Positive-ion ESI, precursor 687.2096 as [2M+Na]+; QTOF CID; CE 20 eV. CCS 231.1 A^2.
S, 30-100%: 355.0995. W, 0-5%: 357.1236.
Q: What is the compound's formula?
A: C13H15F3N4O3
Q: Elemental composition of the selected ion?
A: C26H30F6N8NaO6+
